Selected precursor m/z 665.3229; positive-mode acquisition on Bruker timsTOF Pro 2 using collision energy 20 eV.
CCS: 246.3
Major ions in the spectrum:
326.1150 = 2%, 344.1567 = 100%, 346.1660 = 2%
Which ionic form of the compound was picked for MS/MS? [2M+Na]+. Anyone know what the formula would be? C14H22F3N3O2.
